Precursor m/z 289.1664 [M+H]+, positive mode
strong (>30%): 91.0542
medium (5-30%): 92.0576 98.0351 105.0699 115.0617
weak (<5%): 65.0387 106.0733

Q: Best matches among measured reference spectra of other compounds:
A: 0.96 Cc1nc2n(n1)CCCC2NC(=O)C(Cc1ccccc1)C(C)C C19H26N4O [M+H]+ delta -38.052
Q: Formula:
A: C15H20N4O2
Q: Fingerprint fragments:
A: 91.0542 = benzyl/tropylium
Q: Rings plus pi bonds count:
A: 8
Q: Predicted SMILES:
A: CC(C)CC(C(=O)NCc1n[nH]c(=O)[nH]1)c1ccccc1
Q: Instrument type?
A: Bruker timsTOF Pro 2
Q: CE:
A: 40 eV
Q: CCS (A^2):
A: 175.0
